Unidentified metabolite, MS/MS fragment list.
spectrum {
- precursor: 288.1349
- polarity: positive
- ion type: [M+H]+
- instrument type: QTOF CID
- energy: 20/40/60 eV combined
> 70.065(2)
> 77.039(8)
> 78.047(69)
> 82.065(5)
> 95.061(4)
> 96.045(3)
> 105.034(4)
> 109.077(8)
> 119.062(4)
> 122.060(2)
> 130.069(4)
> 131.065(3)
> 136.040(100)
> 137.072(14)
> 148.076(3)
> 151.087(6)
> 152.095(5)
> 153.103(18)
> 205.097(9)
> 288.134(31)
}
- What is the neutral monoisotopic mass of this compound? 287.1270
- m/z 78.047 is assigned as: C6H6+
- Which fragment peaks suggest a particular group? 77.039 = phenyl
- what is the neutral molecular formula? C15H17N3O3
- Substructure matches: tertiary amine; nitro; benzene ring
- Structure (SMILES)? c1cccc([N+](=O)[O-])c1CN(Cc1cc(C)on1)C1CC1
